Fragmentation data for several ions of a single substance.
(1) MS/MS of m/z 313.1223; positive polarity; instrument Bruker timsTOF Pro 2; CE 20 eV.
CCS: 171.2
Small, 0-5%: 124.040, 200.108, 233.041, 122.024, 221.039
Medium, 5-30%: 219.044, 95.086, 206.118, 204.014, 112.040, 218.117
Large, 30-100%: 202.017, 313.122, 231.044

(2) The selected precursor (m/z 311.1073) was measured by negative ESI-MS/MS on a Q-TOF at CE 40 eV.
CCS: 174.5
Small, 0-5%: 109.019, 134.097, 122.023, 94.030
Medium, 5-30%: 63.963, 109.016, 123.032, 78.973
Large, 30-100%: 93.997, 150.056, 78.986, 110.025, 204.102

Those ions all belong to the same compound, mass 312.1150 from 313.1223 as [M+H]+; 312.1146 from 311.1073 as [M-H]-.
Question: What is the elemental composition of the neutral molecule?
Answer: C14H20N2O4S
Question: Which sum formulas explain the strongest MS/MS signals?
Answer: from the [M+H]+ precursor, 231.044 C8H11N2O4S+; 219.044 C7H11N2O4S+; 206.118 C12H16NO2+; 202.017 C7H8NO4S+; 95.086 C7H11+
Question: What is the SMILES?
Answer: C1=CCCC(CNC(=O)c2ccc(CNS(C)(=O)=O)o2)C1
Question: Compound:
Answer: N-[(cyclohex-3-en-1-yl)methyl]-5-(methanesulfonamidomethyl)furan-2-carboxamide
